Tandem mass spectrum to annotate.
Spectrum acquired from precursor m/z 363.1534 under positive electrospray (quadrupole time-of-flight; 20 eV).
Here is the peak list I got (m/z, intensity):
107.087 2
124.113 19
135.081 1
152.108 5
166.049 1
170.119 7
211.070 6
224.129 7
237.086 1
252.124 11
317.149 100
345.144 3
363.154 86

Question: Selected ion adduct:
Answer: [M+H]+
Question: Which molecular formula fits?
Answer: C16H21F3N2O4
Question: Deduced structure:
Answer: O=C(O)C1CC2CCCCC2N1C(=O)C1CC(=O)N(CC(F)(F)F)C1
